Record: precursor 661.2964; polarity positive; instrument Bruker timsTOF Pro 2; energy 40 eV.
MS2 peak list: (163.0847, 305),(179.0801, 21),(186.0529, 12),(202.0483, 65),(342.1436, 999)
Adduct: [2M+Na]+
Neutral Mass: 319.1532
Precursor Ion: C32H42N6NaO8+
Fragments: 342.1436 C16H21N3NaO4+
Formula: C16H21N3O4
Rdbe: 8
Groups: amide; methoxy; benzene ring
Smiles: CCC(CC)C(=O)Nc1nonc1-c1ccc(OC)c(OC)c1
